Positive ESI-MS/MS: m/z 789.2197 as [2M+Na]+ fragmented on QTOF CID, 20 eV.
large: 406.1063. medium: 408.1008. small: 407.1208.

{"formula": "C19H18ClN5O2"}
